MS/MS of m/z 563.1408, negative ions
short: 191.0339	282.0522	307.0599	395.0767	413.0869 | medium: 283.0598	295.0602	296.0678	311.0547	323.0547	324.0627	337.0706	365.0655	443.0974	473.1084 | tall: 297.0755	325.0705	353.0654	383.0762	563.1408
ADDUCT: [M-H]-
CANDIDATE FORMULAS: C26H28O14 (+0.3 ppm), C24H29F4N2O5PS (+1.7 ppm), C22H26FN8O5PS (+2.2 ppm), C21H27F6N2O7P (+3.7 ppm), C24H25FN4O11 (-4.1 ppm); 382 CHNOPSFCl formulas within 5 ppm
FORMULA: C26H28O14
PRECURSOR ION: C26H27O14-
CLASS: Flavonoid glycosides
NP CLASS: Shikimates and Phenylpropanoids; Flavonoids; Flavones
SMILES: c1(O)ccc(-c2cc(=O)c3c(O)c(C4OC(CO)C(O)C(O)C4O)c(O)c(C4OCC(O)C(O)C4O)c3o2)cc1
NAME: Vicenin 3
REPORTED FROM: Passiflora incarnata, Vitex polygama, Vitex lucens, Viola philippica and others
INSTRUMENT: Orbitrap ID-X
COLLISION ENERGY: NCE 20/45/60 merged
